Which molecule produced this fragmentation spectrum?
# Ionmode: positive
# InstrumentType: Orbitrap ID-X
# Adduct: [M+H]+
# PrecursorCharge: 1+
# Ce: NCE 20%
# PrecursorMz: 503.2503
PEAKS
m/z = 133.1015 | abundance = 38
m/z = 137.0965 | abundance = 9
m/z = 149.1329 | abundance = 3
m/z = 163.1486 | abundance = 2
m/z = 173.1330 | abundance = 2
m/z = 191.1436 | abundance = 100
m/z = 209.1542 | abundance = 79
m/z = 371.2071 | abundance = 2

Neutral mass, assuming [M+H]+: 503.2503 - 1.0073 = 502.2430 Da.
119 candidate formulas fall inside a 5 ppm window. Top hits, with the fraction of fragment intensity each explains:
C31H32F2N2O2 -0.3 ppm, 100%
C25H34N4O7 +0.5 ppm, 100%
C24H38O11 +3.2 ppm, 100%
Equal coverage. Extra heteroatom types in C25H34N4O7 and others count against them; C24H38O11 stands (+3.2 ppm, RDBE 6).
Main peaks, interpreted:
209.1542 C13H21O2+, loss of C11H18O9
191.1436 C13H19O+, loss of C11H20O10
149.1329 C11H17+, loss of C13H22O11
137.0965 C9H13O+, loss of C15H26O10
133.1015 C10H13+, loss of C14H26O11
Q: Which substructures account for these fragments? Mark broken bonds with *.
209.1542 *OC(C)C=CC1C(C)=CC(=O)CC1(C)C
191.1436 *C(C)C=CC1C(C)=CC(=O)CC1(C)C
137.0965 *C1C(C)=CC(=O)CC1(C)C
The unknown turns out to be Eriojaposide A; its formula is C24H38O11 and its SMILES is CC1=CC(=O)CC(C)(C)C1C=CC(C)OC1OC(COC2OCC(O)C(O)C2O)C(O)C(O)C1O.
